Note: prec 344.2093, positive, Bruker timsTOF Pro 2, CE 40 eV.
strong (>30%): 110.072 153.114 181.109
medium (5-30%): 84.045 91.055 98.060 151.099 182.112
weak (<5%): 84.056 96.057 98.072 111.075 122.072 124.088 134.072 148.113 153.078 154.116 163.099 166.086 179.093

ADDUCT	[M+H]+
FORMULA	C18H25N5O2
FRAGMENTS	181.109 C8H13N4O+, 163.099 C8H11N4+, 153.114 C7H13N4+, 151.099 C7H11N4+, 110.072 C5H8N3+, 98.060 C5H8NO+, 91.055 C7H7+, 84.045 C4H6NO+
DIAGNOSTIC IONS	91.055 = benzyl/tropylium
GROUPS	amide, tertiary amine, benzene ring, morpholine
SMILES	CCN(Cc1ccccc1)C(=O)CN1CCOC(c2nc(C)n[nH]2)C1
